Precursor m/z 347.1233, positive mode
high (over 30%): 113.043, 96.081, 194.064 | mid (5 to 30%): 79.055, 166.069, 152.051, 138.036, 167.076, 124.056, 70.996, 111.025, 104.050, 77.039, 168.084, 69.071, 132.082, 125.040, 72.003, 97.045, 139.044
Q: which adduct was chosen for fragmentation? [M+H]+
Which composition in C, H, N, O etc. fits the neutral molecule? C18H19FN2O2S
Deduced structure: Cc1nc(C2CCCC2)sc1C(=O)N1CCOc2ccc(F)cc21
Instrument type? Bruker timsTOF Pro 2
Collision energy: 60 eV
CCS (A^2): 178.8
